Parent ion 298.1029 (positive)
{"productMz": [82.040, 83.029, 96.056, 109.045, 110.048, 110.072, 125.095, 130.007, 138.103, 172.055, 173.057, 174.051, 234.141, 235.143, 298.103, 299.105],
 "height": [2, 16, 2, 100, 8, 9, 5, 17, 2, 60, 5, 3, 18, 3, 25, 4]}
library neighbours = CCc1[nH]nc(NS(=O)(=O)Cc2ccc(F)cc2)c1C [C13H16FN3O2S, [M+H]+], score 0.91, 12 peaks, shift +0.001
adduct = [M+H]+
candidate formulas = C8H11F4N7O (-1.7 ppm), C13H16FN3O2S (+3.0 ppm), C13H19N3OS2 (-4.5 ppm); 36 CHNOPSFCl formulas within 10 ppm
formula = C13H16FN3O2S
rdbe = 7
smiles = n1[nH]c(NS(=O)(=O)Cc2cccc(F)c2)cc1C(C)C
name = 1-(3-fluorophenyl)-N-[3-(propan-2-yl)-1H-pyrazol-5-yl]methanesulfonamide
instrument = Bruker timsTOF Pro 2
collision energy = 20/40/60 eV combined
ccs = 162.3
